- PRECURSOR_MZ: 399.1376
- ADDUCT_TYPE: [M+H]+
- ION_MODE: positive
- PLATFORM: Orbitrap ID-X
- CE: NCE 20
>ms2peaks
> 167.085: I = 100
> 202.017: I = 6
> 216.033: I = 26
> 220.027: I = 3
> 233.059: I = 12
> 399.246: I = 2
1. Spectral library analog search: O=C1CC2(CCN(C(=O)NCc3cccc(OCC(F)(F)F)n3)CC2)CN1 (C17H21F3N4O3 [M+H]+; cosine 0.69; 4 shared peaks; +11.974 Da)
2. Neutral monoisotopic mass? 398.1300
3. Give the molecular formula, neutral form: C21H22N2O4S
4. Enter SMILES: Cc1oc(C)c(S(N)(=O)=O)c1C(=O)N(C)Cc1ccccc1-c1ccccc1
